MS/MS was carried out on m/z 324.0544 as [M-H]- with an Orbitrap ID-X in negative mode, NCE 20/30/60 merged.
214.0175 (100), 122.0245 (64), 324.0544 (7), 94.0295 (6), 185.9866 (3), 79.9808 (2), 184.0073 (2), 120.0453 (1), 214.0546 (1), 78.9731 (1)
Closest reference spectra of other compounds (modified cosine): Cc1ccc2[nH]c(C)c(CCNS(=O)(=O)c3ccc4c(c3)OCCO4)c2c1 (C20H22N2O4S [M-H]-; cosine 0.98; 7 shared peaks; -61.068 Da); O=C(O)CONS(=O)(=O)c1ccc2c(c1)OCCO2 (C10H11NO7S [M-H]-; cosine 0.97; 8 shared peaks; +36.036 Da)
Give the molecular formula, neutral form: C14H15NO6S
Major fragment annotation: 214.0175 C8H8NO4S-, 94.0295 C5H4NO-
Molecular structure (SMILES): O1CCOc2ccc(S(=O)(=O)NC3C=CC(C(=O)O)C3)cc21
